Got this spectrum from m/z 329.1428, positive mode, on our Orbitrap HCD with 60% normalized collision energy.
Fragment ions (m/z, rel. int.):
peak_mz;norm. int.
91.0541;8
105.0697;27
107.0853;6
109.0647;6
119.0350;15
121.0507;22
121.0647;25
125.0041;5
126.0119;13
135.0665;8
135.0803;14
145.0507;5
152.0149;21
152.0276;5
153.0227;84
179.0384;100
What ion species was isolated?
[M+H]+
Peak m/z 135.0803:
C9H11O+
Assign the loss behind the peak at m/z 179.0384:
C10H14O
Which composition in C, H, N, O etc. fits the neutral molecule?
C17H20N4OS
Which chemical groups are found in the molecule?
thioether, benzene ring, imidazole, pyrimidine
Structure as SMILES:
c1nc(SCCOc2cc(C)ccc2C(C)C)c2[nH]cnc2n1
